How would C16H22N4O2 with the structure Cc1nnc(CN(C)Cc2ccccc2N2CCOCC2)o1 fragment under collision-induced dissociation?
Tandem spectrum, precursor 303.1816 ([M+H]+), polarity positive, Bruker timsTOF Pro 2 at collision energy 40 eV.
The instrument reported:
strong (>30%): 146.0972 148.1128 176.1078
medium (5-30%): 118.0658 120.0814 131.0735 132.0811 133.0890
Ion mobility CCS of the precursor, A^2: 165.4
